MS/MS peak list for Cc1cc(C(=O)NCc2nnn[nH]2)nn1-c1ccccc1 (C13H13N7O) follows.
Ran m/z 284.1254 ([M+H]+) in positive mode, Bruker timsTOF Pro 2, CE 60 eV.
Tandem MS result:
mz: 77.039; 89.039; 115.042; 116.050; 130.066; 142.053; 155.061; 185.072
height: 15; 47; 26; 30; 17; 100; 13; 29
CCS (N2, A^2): 170.0
